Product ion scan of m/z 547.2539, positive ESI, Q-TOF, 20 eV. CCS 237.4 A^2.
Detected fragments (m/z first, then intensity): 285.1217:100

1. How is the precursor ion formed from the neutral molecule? [2M+Na]+
2. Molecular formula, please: C14H18N2O3
3. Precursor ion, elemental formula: C28H36N4NaO6+
4. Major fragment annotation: 285.1217 C14H18N2NaO3+
5. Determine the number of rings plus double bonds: 7
